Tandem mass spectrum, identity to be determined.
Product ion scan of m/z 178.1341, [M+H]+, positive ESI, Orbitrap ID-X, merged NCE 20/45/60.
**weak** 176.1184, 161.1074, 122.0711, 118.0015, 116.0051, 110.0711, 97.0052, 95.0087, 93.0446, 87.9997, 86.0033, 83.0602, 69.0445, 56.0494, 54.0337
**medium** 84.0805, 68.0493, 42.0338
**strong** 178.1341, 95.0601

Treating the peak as [M+H]+ leaves a neutral of 178.1341 - 1.0073 = 177.1268 Da.
Within 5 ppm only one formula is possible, C10H15N3, with an error of +1.3 ppm and RDBE 5.
Peak-by-peak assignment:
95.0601 C5H7N2+, loss of C5H9N
84.0805 C5H10N+, loss of C5H6N2; tetrahydropyridinium (piperidine type)
68.0493 C4H6N+, loss of C6H10N2
56.0494 C3H6N+, loss of C7H10N2
54.0337 C3H4N+, loss of C7H12N2
42.0338 C2H4N+, loss of C8H12N2
Q: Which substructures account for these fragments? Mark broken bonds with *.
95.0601 *c1nccnc1C
84.0805 *N1CCCCC1
Annotated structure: Modaline (C10H15N3), Cc1nccnc1N1CCCCC1
